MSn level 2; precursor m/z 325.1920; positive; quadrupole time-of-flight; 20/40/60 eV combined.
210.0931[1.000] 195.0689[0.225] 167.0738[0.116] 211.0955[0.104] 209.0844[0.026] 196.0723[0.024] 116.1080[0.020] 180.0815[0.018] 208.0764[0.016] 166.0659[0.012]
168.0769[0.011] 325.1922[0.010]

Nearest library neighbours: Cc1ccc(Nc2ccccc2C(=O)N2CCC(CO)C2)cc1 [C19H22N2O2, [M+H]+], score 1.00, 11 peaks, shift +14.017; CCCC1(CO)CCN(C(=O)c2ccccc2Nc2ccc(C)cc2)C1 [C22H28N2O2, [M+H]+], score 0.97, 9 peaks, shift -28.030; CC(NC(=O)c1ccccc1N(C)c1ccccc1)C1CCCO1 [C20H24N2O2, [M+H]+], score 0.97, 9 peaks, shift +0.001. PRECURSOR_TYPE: [M+H]+. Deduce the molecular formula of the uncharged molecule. C20H24N2O2. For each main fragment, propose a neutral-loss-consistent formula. 210.0931 C14H12NO+, 195.0689 C13H9NO+, 167.0738 C12H9N+. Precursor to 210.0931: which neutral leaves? C6H13NO. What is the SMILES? COC1CCCN(C(=O)c2ccccc2Nc2ccc(C)cc2)C1.
